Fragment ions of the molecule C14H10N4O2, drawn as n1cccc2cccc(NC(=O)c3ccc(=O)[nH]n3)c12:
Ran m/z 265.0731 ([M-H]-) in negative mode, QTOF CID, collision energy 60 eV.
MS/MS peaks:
# m/z | intensità
143.061 | 999
95.025 | 608
92.999 | 67
67.020 | 90
Ion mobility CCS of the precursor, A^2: 164.7
